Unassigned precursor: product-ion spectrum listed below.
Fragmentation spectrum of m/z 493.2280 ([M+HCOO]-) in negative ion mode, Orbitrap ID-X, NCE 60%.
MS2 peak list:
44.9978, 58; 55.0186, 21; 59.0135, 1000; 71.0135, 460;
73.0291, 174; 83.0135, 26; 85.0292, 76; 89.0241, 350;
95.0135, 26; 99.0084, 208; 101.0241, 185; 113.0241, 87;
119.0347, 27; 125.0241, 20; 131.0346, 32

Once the [M+HCOO]- adduct is accounted for, M = 493.2280 - 44.9982 = 448.2298 Da.
Candidates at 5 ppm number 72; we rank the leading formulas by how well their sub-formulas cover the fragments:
C26H38ClO2P 0.0 ppm, 100%
C20H31F3N4O4 +0.1 ppm, 100%
C18H28N10O4 +0.7 ppm, 100%
C22H37FO6S +0.7 ppm, 100%
C21H36O10 -2.3 ppm, 100%
Parsimony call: C21H36O10 (-2.3 ppm, RDBE 4) beats C18H28N10O4, which covers the fragments equally but needs more heteroatom kinds.
Interpretation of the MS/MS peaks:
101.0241 C4H5O3-, loss of C18H32O9
99.0084 C4H3O3-, loss of C18H34O9
89.0241 C3H5O3-, loss of C19H32O9
71.0135 C3H3O2-, loss of C19H34O10
59.0135 C2H3O2-, loss of C20H34O10; acetate or sugar cross-ring ion
Annotation: CC(C)=CCCC(C)=CCOC1OC(COC2OCC(O)(CO)C2O)C(O)C(O)C1O, C21H36O10
Caveat: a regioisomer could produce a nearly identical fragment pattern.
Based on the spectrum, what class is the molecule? Prenol lipids / Terpene glycosides
